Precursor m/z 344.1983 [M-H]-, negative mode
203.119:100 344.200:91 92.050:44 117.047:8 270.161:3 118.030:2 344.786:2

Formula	C19H27N3O3
Fragments	270.161 C16H20N3O-, 203.119 C12H15N2O-, 117.047 C7H5N2-, 92.050 C6H6N-
Smiles	O=C(CN1CCC(O)CC1)Nc1ccccc1C(=O)NC1CCCC1
Instrument	Bruker timsTOF Pro 2
Collision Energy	20/40/60 eV combined
Ccs	192.4
